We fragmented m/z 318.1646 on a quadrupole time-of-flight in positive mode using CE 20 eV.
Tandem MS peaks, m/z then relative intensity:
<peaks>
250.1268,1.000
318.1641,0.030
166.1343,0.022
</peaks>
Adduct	[M+H]+
Formula	C17H23N3OS
Fragments	250.1268 C14H20NOS+
Smiles	O=C(CCCc1cccs1)N1CCCCC1Cn1cccn1
